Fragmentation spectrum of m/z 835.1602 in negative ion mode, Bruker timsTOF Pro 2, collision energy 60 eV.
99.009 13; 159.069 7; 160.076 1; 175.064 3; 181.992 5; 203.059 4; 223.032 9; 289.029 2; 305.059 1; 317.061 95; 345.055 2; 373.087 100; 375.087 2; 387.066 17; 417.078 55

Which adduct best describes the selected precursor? [2M-H]-. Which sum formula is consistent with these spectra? C19H18N2O7S. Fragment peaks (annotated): 181.992 C7H4NO3S-; 99.009 C4H3O3-. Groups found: carboxylic acid, lactam, aniline nitrogen, sulfonamide, benzene ring. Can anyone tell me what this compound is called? 1-{4-[(2,3-dihydro-1,4-benzodioxin-6-yl)sulfamoyl]phenyl}-5-oxopyrrolidine-3-carboxylic acid. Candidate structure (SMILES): O=C(O)C1CC(=O)N(c2ccc(S(=O)(=O)Nc3ccc4c(c3)OCCO4)cc2)C1.
